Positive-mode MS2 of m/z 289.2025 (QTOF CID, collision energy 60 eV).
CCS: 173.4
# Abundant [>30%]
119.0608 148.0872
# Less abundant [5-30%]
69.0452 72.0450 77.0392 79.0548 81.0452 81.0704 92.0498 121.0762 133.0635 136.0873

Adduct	[M+H]+
Formula	C16H24N4O
Smiles	CN(C)C(=O)C1(CNc2ccnc(C3CC3)n2)CCCC1
